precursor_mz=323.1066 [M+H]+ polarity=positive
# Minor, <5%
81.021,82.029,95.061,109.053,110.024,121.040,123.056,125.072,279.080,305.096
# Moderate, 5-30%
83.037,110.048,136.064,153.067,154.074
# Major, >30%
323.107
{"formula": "C15H18N2O4S", "groups": "alcohol, sulfonamide, benzene ring, pyridine", "smiles": "C(CO)n1cc(NS(=O)(=O)c2ccc(C)c(C)c2)ccc1=O", "instrument": "Bruker timsTOF Pro 2", "collision_energy": "20/40/60 eV combined", "ccs": "179.1"}
